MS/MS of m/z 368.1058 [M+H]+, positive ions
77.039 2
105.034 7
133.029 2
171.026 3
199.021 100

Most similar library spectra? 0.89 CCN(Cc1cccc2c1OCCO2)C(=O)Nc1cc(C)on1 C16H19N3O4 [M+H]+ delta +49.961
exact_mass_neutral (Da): 367.0980
What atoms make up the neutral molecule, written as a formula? C16H15F2N3O5
Parent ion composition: C16H16F2N3O5+
Assign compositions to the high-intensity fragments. 199.021 C9H5F2O3+
Lost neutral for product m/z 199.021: C7H11N3O2
In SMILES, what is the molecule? Cc1noc(C2COCCN2C(=O)c2ccc3c(c2C)OC(F)(F)O3)n1
What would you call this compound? 4-(2,2-difluoro-4-methyl-1,3-dioxaindane-5-carbonyl)-3-(3-methyl-1,2,4-oxadiazol-5-yl)morpholine
Which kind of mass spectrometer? Bruker timsTOF Pro 2
Collision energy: 40 eV
CCS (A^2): 180.8
